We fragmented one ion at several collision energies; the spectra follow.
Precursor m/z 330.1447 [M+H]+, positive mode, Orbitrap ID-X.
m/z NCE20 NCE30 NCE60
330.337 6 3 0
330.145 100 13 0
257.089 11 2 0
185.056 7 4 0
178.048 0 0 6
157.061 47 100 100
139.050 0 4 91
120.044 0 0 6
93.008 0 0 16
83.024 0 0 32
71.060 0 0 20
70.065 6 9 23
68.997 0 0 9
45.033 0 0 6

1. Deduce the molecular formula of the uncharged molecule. C17H19N3O4
2. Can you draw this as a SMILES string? c1ccc2c(c1)N(C(=O)c1nc(OC)cc(OC)n1)CC(CC)O2
